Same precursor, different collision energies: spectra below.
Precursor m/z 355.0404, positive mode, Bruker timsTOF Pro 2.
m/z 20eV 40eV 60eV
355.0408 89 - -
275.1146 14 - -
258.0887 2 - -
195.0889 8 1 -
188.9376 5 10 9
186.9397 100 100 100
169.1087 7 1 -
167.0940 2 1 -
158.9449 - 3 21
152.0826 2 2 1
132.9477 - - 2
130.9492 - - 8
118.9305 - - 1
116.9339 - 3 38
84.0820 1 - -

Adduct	[M+H]+
Fragments	275.1146 C13H15N4O3+, 186.9397 C6H4BrO2+, 158.9449 C5H4BrO+, 116.9339 C3H2Br+
Formula	C13H15BrN4O3
Name	5-[1-(5-bromo-2-methylfuran-3-carbonyl)piperidin-2-yl]-2,3-dihydro-1H-1,2,4-triazol-3-one
Smiles	Cc1oc(Br)cc1C(=O)N1CCCCC1c1nc(=O)[nH][nH]1
